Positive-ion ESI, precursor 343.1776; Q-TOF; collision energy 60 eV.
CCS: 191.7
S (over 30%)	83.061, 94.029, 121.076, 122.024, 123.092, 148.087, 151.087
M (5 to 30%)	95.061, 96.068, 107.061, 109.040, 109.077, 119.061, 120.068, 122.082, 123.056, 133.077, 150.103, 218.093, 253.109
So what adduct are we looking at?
[M+H]+
What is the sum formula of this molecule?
C18H22N4O3
SMILES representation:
c1c(C(=O)NC2CCOC2c2nccn2C)ccnc1OC1CCC1
